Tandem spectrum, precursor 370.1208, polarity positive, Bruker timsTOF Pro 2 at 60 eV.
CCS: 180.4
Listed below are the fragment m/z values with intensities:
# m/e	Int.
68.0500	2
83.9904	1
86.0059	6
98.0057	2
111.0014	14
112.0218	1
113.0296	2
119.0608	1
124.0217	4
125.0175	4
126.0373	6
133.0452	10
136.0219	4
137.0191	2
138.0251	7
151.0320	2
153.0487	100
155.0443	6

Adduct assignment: [M+H]+. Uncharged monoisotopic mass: 369.1123. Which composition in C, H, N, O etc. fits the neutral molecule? C17H18F3N3OS. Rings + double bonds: 9. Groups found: amide, aniline nitrogen, benzene ring, pyrrolidine, thiazole, trifluoromethyl. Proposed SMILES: CC(NC(=O)C1CCCN1c1nccs1)c1ccccc1C(F)(F)F. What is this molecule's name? 1-(1,3-thiazol-2-yl)-N-{1-[2-(trifluoromethyl)phenyl]ethyl}pyrrolidine-2-carboxamide.
